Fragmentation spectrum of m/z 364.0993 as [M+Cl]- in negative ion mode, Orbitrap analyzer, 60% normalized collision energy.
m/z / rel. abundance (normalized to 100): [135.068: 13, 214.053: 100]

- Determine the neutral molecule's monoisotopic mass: 329.1297
- Composition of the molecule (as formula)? C15H23NO5S
- Translate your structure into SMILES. COc1cc(C)c(C)cc1S(=O)(=O)NCC1(O)CCOCC1
